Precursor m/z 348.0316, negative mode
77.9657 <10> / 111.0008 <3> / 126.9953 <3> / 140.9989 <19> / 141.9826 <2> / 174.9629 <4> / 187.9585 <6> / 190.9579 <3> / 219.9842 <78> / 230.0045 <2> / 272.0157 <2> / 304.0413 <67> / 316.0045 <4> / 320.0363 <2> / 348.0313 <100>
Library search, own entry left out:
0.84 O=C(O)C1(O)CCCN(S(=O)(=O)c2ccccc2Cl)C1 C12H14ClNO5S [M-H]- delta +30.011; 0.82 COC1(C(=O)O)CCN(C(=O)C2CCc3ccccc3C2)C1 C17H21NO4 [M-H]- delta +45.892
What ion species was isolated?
[M-H]-
Which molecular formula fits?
C13H16ClNO6S
Annotated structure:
COc1ccc(Cl)cc1S(=O)(=O)N1CCCC(O)(C(=O)O)C1
MS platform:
Bruker timsTOF Pro 2
Which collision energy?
stepped 20/40/60 eV
Collision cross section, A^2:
169.6
